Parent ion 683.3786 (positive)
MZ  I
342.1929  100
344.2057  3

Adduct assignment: [2M+H]+. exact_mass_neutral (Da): 341.1852. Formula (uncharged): C18H23N5O2. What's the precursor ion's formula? C36H47N10O4+. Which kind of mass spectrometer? Bruker timsTOF Pro 2. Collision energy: 20 eV. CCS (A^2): 258.3.
